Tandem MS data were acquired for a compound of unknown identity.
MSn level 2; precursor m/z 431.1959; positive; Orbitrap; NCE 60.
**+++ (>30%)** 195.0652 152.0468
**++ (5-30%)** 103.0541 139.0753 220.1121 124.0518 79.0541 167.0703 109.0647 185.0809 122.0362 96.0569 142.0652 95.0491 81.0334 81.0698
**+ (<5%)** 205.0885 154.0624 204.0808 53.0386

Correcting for [M+H]+, the parent compound comes out at 431.1959 - 1.0073 = 430.1886 Da.
The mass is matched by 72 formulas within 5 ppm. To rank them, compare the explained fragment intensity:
C26H26N2O4 -1.5 ppm, 100%
C17H28FN6O4P -1.7 ppm, 100%
C16H24F2N8O4 -0.5 ppm, 94%
C18H30N4O6S 0.0 ppm, 93%
C18H28ClFN6O3 -2.1 ppm, 91%
Equal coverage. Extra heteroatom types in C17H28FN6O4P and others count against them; C26H26N2O4 stands (-1.5 ppm, RDBE 15).
Taking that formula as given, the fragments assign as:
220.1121 C16H14N+, loss of C10H13NO4
195.0652 C10H11O4+, loss of C16H16N2
167.0703 C9H11O3+, loss of C17H16N2O
152.0468 C8H8O3+, loss of C18H19N2O
139.0753 C8H11O2+, loss of C18H16N2O2
124.0518 C7H8O2+, loss of C19H19N2O2
109.0647 C7H9O+, loss of C19H18N2O3
103.0541 C8H7+, loss of C18H20N2O4
79.0541 C6H7+, loss of C20H20N2O4
Output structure COc1cc(C(=O)NCC(c2ccccc2)c2c[nH]c3ccccc23)cc(OC)c1OC, formula C26H26N2O4.
Any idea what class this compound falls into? Indoles and derivatives
